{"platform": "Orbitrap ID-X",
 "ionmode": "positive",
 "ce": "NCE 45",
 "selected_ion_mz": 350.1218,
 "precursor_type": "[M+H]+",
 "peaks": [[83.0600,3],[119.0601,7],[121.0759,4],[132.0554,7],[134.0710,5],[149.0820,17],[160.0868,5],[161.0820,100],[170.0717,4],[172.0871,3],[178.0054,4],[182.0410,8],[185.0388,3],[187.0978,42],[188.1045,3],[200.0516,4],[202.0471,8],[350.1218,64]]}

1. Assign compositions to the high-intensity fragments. 187.0978 C10H11N4+; 161.0820 C8H9N4+; 149.0820 C7H9N4+
2. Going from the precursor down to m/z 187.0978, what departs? C6H4F3NO
3. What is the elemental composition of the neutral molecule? C16H14F3N5O
4. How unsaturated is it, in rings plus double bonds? 11
5. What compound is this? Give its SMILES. Cc1cc(N2CC(Oc3ccnc(C(F)(F)F)c3)C2)n2nccc2n1
